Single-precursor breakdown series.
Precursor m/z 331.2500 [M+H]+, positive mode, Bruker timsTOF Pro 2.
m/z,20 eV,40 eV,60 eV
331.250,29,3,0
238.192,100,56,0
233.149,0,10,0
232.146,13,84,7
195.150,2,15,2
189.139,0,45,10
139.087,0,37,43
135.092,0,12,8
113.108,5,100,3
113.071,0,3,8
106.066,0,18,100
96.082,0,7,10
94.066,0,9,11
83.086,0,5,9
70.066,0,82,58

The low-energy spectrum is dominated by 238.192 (C13H24N3O+), the high-energy spectrum by 106.066 (C7H8N+).
Question: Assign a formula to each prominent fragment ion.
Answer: 238.192 C13H24N3O+, 232.146 C13H18N3O+, 195.150 C11H19N2O+, 189.139 C12H17N2+, 139.087 C7H11N2O+, 135.092 C8H11N2+, 113.108 C6H13N2+, 106.066 C7H8N+
Question: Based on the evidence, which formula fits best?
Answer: C19H30N4O
Question: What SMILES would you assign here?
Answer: O=C(NC1CCCCC1)NC1CCN(CCc2ccncc2)CC1
